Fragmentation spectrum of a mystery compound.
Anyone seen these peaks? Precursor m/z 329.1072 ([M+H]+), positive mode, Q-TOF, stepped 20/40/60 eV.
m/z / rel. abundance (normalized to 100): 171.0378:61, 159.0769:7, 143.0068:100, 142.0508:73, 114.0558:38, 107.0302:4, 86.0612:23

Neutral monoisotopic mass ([M+H]+): 329.1072 - 1.0073 = 328.0999 Da
Neutral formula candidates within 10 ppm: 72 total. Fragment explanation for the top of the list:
C15H18ClFN2O3 +2.8 ppm, 100%
C14H18FN2O4P +3.4 ppm, 100%
C13H14F2N4O4 +4.9 ppm, 100%
Peak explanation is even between C15H18ClFN2O3 and C13H14F2N4O4. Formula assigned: C15H18ClFN2O3 (+2.8 ppm, RDBE 7).
Here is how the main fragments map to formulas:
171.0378 C9H9ClF+, loss of C6H10N2O3
159.0769 C6H11N2O3+, loss of C9H8ClF
142.0508 C6H8NO3+, loss of C9H11ClFN
114.0558 C5H8NO2+, loss of C10H11ClFNO
86.0612 C4H8NO+, loss of C11H11ClFNO2
Confirmed: CC(C)(NC(=O)CN1CCOCC1=O)c1cccc(Cl)c1F (C15H18ClFN2O3).
